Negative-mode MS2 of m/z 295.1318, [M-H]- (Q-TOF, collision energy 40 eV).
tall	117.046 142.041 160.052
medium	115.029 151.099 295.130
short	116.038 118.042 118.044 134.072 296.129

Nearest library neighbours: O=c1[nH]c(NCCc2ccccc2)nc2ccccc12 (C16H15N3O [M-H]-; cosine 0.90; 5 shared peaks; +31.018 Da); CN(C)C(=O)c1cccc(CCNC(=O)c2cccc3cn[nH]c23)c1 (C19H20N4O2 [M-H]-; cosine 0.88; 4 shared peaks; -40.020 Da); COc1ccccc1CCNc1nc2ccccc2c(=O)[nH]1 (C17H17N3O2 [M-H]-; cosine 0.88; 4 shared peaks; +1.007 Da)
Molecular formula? C15H16N6O
Determine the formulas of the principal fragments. 160.052 C8H6N3O-; 151.099 C7H11N4-; 142.041 C8H4N3-; 117.046 C7H5N2-; 115.029 C7H3N2-
What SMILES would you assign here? O=C(c1cccc2[nH]cnc12)N1CCCCC1c1nc[nH]n1
